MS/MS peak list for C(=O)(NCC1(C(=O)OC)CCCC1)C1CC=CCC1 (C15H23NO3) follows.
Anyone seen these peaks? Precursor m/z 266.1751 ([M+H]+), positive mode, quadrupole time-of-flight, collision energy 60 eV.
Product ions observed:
77.0387 : 17
79.0543 : 73
81.0699 : 100
98.0969 : 5
Ion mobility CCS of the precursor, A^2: 161.4
